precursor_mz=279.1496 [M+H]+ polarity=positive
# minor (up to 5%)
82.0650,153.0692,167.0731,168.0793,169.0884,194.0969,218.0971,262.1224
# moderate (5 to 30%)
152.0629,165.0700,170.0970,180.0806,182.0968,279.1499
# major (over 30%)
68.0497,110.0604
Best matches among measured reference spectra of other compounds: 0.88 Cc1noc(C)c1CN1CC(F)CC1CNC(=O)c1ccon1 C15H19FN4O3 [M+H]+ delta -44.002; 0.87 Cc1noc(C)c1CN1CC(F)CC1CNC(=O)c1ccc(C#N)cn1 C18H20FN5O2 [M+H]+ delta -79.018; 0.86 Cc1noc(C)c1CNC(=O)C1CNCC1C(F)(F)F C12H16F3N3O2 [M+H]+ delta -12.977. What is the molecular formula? C18H18N2O. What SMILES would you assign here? Cc1noc(C)c1CNc1ccccc1-c1ccccc1. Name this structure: N-[(3,5-dimethyl-1,2-oxazol-4-yl)methyl]-[1,1'-biphenyl]-2-amine. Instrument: Bruker timsTOF Pro 2. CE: stepped 20/40/60 eV. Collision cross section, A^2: 161.4.
